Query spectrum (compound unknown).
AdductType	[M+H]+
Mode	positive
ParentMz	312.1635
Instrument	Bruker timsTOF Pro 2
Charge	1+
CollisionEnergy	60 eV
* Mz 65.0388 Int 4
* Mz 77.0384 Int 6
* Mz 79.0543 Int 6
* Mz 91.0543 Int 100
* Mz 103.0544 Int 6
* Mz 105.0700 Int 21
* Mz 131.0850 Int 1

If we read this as [M+H]+, the neutral should be 312.1635 - 1.0073 = 311.1562 Da.
Taking C16H25NO3S from the 23 candidates at 10 ppm (+2.3 ppm error, RDBE 5).
Diagnostic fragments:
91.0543 C7H7+, loss of C9H19NO3S; benzyl/tropylium
79.0543 C6H7+, loss of C10H19NO3S
77.0384 C6H5+, loss of C10H21NO3S; phenyl
65.0388 C5H5+, loss of C11H21NO3S
Hit: N-(2,2-dimethyl-3-phenylpropyl)-2-(propane-1-sulfonyl)acetamide, C16H25NO3S, CCCS(=O)(=O)CC(=O)NCC(C)(C)Cc1ccccc1
